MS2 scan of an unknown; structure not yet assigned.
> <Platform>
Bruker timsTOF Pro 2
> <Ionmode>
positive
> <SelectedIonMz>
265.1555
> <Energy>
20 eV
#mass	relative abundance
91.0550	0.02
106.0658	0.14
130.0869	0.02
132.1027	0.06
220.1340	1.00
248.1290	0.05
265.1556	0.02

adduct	[M+H]+
formula	C14H20N2O3
smiles	COCC1CN(C(=O)C(N)c2ccccc2)CCO1
